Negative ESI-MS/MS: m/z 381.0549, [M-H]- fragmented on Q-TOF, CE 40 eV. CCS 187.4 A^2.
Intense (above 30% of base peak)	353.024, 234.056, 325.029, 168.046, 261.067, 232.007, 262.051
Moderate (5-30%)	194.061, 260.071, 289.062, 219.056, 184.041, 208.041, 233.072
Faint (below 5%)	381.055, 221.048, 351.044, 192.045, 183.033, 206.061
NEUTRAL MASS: 382.0623
PRECURSOR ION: C19H13N2O5S-
FRAGMENTS: 353.024 C17H9N2O5S-; 325.029 C16H9N2O4S-; 168.046 C11H6NO-
NEUTRAL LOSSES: C2H4 (ethylene) to 353.024
FORMULA: C19H14N2O5S
RDBE: 14
GROUPS: lactam, aniline nitrogen, sulfonamide, benzene ring
SMILES: c1(NS(=O)(=O)c2ccc3c4c(cccc24)C(=O)N3)ccc2c(c1)OCCO2
